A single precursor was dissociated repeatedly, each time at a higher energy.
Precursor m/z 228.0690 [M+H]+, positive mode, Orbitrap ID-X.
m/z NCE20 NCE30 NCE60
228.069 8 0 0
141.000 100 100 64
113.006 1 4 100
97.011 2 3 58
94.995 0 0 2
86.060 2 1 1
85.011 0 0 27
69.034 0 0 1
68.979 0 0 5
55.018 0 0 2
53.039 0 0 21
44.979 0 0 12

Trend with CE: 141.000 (C6H5O2S+) dominant early, 113.006 (C5H5OS+) dominant late.
{"fragments": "141.000 C6H5O2S+; 113.006 C5H5OS+; 97.011 C5H5S+; 85.011 C4H5S+; 53.039 C4H5+", "formula": "C10H13NO3S", "smiles": "O=C(O)c1ccc(CN2CCOCC2)s1"}
